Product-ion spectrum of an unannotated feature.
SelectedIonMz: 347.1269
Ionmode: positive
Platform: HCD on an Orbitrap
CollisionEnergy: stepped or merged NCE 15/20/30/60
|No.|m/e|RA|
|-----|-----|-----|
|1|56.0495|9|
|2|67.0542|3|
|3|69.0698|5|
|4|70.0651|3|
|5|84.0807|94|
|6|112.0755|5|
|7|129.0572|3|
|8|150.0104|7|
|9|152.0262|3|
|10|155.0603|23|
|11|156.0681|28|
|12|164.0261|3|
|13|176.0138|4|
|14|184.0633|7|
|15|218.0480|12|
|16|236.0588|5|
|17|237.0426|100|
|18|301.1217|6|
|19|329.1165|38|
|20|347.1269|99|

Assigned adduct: [M+H]+. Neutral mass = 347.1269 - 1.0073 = 346.1196 Da.
formula_candidates=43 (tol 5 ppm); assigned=C17H19ClN4O2; error=-0.1 ppm; rdbe=10
Sub-formulas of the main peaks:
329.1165 C17H18ClN4O+, loss of water (H2O)
218.0480 C11H9ClN3+, loss of C6H11NO2
156.0681 C10H8N2+, loss of C7H12ClN2O2
155.0603 C10H7N2+, loss of C7H13ClN2O2
84.0807 C5H10N+, loss of C12H10ClN3O2
Substructures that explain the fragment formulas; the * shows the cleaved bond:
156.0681 *c1cc(C)n(-c2ccccc2*)n1
155.0603 *c1cc(C)n(-c2ccccc2*)n1
Everything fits Cc1cc(C(=O)NC2CCCCNC2=O)nn1-c1ccccc1Cl, a C17H19ClN4O2 molecule.
Isomers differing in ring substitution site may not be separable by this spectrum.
